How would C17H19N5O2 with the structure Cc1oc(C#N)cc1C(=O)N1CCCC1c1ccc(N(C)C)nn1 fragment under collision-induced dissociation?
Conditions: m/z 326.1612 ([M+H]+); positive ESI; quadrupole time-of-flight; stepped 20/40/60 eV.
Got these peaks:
131.061 8 C8H7N2+
133.078 18 C8H9N2+
134.024 9 C7H4NO2+
161.096 21
176.119 90 C10H14N3+
326.162 100 C17H20N5O2+
Collision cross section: 183.0
